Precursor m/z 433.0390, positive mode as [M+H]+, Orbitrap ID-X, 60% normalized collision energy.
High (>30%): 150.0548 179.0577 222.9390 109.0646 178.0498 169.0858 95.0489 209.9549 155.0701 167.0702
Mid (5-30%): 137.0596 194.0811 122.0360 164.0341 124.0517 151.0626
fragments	222.9390 C9H4BrO2+, 209.9549 C8H5BrNO+, 179.0577 C9H9NO3+, 178.0498 C9H8NO3+, 169.0858 C9H13O3+, 155.0701 C8H11O3+, 150.0548 C8H8NO2+, 109.0646 C7H9O+
formula	C19H17BrN2O5
smiles	c1(C=NNC(=O)c2cc3cc(Br)ccc3o2)c(OC)cc(OC)cc1OC
